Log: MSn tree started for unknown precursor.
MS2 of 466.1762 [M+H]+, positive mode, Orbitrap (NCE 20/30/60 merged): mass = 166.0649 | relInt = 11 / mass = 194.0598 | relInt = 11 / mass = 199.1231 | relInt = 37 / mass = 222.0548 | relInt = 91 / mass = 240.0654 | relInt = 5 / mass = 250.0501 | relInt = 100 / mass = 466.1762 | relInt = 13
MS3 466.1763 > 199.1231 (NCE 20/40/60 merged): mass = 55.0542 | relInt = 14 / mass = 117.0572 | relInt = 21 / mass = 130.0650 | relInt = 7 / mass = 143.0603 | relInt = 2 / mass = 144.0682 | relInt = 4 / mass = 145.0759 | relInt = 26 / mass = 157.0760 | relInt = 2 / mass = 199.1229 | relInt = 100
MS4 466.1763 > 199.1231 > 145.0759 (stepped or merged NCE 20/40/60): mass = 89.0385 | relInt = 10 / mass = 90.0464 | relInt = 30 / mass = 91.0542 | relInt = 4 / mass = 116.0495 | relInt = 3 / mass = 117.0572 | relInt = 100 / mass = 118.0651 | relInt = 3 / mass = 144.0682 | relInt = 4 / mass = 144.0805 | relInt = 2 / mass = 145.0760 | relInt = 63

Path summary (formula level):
C28H24N3O4+ -(C15H9NO4)-> C13H15N2+ -(C4H6)-> C9H9N2+
FORMULA	C28H23N3O4
SMILES	O=C1Nc2ccccc2C1C1CCN(C(=O)c2cccc(N3C(=O)c4ccccc4C3=O)c2)CC1
